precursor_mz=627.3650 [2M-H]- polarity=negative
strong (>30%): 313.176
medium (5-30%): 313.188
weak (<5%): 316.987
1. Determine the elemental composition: C16H22N6O
2. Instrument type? Bruker timsTOF Pro 2
3. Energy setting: 20 eV
4. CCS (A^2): 257.0
